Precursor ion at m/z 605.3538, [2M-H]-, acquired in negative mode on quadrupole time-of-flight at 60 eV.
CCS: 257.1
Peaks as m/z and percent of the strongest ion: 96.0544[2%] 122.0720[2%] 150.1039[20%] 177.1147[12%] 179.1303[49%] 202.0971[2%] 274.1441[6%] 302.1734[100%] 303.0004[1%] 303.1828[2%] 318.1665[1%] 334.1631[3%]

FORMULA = C14H21N7O
SMILES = CCc1nc(C2CCN(C(=O)c3cnnn3CC)CC2)n[nH]1
